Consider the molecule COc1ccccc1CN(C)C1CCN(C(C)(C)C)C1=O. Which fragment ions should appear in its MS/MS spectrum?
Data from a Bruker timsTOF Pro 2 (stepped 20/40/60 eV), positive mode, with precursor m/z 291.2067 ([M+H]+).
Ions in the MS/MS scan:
strong (>30%): 291.207 121.065 91.054
medium (5-30%): 93.070
weak (<5%): 178.123 169.134 113.071 65.039
CCS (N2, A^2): 169.6
